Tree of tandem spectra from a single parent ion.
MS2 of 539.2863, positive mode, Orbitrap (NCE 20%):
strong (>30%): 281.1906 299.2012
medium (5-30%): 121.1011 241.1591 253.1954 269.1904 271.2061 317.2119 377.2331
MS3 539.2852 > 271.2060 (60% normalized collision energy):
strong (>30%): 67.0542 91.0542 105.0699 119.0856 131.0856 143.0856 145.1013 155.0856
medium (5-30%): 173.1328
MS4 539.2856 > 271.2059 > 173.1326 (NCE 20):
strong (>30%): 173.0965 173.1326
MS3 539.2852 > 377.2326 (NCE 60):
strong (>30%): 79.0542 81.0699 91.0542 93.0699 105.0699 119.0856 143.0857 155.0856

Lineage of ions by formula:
C28H43O10+ -(C9H16O9)-> C19H27O+
C28H43O10+ -(C6H10O5)-> C22H33O5+
PRECURSOR_TYPE: [M+H]+. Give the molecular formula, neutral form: C28H42O10. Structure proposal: CC(=O)OC12CC(C)C(O)C1C=C(COC1OC(CO)C(O)C(O)C1O)CCC1C(C=C(C)C2=O)C1(C)C.
